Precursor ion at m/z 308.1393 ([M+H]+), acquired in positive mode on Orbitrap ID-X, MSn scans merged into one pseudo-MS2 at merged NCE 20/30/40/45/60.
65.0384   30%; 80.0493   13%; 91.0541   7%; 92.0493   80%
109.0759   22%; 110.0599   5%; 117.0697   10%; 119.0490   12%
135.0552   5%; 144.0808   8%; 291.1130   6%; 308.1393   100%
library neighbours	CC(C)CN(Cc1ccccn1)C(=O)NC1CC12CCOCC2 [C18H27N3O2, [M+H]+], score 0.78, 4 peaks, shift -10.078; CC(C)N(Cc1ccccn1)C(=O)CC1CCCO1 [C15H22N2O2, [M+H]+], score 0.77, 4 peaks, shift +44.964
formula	C18H17N3O2
smiles	Cc1ccc(-c2cc(CC(=O)NCc3cccnc3)no2)cc1
